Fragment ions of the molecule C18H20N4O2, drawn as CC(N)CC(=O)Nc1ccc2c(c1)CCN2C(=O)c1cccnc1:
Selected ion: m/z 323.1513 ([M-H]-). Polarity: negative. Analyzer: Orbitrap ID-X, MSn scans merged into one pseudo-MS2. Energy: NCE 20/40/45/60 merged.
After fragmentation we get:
41.998 = 2 (CNO-) | 78.035 = 4 (C5H4N-) | 130.054 = 2 (C8H6N2-) | 131.061 = 20 (C8H7N2-) | 158.048 = 3 (C9H6N2O-) | 159.056 = 12 (C9H7N2O-) | 160.064 = 7 (C9H8N2O-) | 217.122 = 2 (C12H15N3O-) | 220.088 = 41 (C14H10N3-) | 238.099 = 100 (C14H12N3O-) | 323.151 = 97 (C18H19N4O2-)
